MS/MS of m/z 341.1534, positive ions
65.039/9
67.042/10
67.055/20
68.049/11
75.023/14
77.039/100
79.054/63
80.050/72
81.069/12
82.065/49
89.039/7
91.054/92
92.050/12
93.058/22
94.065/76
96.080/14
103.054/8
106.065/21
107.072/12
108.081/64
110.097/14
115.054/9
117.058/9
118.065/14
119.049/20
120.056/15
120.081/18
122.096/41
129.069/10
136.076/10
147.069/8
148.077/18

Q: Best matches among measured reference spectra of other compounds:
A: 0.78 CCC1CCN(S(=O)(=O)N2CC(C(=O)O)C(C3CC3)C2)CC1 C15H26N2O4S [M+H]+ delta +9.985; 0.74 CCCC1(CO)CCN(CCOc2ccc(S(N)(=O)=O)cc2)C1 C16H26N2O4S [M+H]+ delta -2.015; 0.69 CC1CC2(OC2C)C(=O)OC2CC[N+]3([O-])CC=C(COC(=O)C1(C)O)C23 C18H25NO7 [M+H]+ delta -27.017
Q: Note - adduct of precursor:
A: [M+H]+
Q: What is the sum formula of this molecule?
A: C16H24N2O4S
Q: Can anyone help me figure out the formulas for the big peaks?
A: 122.096 C8H12N+, 108.081 C7H10N+, 94.065 C6H8N+, 91.054 C7H7+, 82.065 C5H8N+, 80.050 C5H6N+, 79.054 C6H7+, 77.039 C6H5+
Q: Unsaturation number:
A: 6
Q: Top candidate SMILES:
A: CN(C)S(=O)(=O)c1ccc(OCCN2CC3C(CO)C3C2)cc1
Q: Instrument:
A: Bruker timsTOF Pro 2
Q: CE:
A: 60 eV
Q: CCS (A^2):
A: 177.3
